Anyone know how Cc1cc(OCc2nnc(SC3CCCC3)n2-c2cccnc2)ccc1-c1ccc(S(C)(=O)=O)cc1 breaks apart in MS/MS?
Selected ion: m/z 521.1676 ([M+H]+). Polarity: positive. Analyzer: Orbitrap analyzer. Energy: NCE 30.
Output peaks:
[133.0636, 6]|[150.0122, 5]|[191.0388, 100]|[192.0467, 17]|[259.1017, 5]|[260.1095, 7]|[453.1055, 14]
